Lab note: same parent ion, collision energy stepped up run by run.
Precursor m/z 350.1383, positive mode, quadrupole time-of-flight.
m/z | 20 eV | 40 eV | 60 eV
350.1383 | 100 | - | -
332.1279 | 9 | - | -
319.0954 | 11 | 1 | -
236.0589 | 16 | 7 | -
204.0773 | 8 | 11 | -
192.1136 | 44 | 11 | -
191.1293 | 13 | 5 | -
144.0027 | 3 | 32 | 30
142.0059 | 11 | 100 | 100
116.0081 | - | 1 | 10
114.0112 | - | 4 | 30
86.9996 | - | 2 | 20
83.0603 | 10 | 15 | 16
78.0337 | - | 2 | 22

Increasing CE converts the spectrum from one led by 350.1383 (C16H21ClN5O2+) to one led by 142.0059 (C6H5ClNO+).
{"adduct": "[M+H]+", "fragments": "319.0954 C15H16ClN4O2+, 236.0589 C11H11ClN3O+, 204.0773 C10H10N3O2+, 192.1136 C10H14N3O+, 191.1293 C10H15N4+, 142.0059 C6H5ClNO+, 114.0112 C5H5ClN+, 83.0603 C4H7N2+", "formula": "C16H20ClN5O2", "smiles": "CN1C(=O)CCC(NC(=O)c2cc(Cl)cn2C)C1c1nccn1C"}
